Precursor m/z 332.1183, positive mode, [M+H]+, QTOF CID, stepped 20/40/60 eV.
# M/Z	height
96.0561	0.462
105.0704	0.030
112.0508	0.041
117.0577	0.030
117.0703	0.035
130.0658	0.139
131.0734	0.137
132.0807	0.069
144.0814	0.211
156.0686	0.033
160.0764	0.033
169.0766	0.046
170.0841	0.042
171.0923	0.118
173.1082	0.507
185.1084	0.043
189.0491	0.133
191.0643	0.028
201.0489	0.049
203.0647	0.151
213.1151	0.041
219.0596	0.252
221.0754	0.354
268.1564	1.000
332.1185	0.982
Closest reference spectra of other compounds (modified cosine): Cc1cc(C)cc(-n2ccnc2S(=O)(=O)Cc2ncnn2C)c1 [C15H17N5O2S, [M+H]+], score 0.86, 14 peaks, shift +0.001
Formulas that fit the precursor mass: C13H24Cl2FNO3 (-2.1 ppm), C15H17N5O2S (+2.2 ppm), C12H16ClF2N7 (-4.1 ppm), C12H15F2N5O4 (+5.5 ppm), C11H23ClFN3O3S (-6.8 ppm); 60 CHNOPSFCl formulas within 10 ppm
Formula: C15H17N5O2S
Formula, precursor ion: C15H18N5O2S+
DBE: 10
Can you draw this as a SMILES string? Cc1cccc(-n2ccnc2S(=O)(=O)Cc2ncnn2C)c1C
